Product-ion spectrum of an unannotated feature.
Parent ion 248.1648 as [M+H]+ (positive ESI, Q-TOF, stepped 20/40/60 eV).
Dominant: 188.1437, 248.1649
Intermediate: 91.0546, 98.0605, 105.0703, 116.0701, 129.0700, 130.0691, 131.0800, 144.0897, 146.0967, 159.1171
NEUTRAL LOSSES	C2H4O2 (acetic acid) to 188.1437
FORMULA	C15H21NO2
GROUPS	carboxylic acid, tertiary amine, benzene ring, pyrrolidine
SMILES	Cc1ccccc1C1CC(C)N(CCC(=O)O)C1
